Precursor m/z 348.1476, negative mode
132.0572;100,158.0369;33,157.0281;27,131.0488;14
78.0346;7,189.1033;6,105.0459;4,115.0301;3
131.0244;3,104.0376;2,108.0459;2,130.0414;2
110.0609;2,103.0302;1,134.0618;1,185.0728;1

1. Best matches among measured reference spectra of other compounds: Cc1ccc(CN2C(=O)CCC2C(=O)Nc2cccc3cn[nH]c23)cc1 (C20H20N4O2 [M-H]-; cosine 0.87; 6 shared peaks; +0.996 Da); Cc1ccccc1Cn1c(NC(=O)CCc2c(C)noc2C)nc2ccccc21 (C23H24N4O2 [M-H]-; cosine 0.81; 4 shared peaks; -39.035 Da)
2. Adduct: [M-H]-
3. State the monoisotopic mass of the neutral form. 349.1539
4. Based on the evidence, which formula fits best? C19H19N5O2
5. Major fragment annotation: 189.1033 C11H13N2O-; 158.0369 C8H4N3O-; 132.0572 C7H6N3-; 105.0459 C6H5N2-; 78.0346 C5H4N-
6. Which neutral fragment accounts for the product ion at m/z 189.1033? C8H5N3O
7. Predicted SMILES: O=C(Nc1cccc2cn[nH]c12)C1CCCCN1C(=O)c1cccnc1
8. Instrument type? Bruker timsTOF Pro 2
9. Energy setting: 60 eV
10. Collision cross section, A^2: 184.4
